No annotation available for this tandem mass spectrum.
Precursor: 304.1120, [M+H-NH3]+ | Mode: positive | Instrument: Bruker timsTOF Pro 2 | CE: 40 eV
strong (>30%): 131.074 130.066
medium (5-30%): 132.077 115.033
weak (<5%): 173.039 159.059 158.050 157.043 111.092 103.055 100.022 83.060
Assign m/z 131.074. C9H9N+. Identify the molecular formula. C15H20N4O2S. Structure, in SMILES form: CCn1cc(S(=O)(=O)NC2Cc3ccccc3C2N)nc1C. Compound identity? N-[(1R,2R)-1-amino-2,3-dihydro-1H-inden-2-yl]-1-ethyl-2-methyl-1H-imidazole-4-sulfonamide.
